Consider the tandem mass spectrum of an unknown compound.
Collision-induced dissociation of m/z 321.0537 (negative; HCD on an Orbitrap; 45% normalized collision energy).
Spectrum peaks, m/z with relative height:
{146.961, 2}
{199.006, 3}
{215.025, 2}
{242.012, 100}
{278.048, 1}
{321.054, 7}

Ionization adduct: [M-H]-
Formula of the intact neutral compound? C17H11ClN4O
Assigned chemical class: Indoles and derivatives / Pyridoindoles
What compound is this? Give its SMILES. O=C(Nc1cc(Cl)cc2c1[nH]c1cnccc12)c1cccnc1
